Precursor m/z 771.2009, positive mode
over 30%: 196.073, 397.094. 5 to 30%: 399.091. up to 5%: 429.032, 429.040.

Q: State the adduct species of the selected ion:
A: [2M+Na]+
Q: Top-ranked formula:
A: C17H18N4O4S
Q: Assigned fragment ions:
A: 397.094 C17H18N4NaO4S+
Q: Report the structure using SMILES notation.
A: COc1ccc(S(=O)(=O)Nc2ccn(Cc3ccccn3)n2)cc1OC
Q: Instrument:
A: Bruker timsTOF Pro 2
Q: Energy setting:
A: 60 eV
Q: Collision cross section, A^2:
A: 262.2
